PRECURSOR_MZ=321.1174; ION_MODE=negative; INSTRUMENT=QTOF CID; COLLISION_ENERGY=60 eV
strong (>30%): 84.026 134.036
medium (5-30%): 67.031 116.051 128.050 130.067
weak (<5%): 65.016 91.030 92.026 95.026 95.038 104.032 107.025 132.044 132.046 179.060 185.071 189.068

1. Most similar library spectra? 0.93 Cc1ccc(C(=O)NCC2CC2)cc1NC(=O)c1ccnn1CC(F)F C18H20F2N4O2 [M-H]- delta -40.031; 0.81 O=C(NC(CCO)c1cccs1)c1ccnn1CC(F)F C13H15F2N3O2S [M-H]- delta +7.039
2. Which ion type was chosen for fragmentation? [M-H]-
3. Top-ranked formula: C15H16F2N4O2
4. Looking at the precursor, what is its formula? C15H15F2N4O2-
5. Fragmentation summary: 134.036 C6H4N3O-; 128.050 C9H6N-; 116.051 C8H6N-; 92.026 C4H2N3-
6. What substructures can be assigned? amide, benzene ring, pyrazole
7. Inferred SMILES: CNC(=O)c1ccc(C)c(NC(=O)c2ccnn2CC(F)F)c1
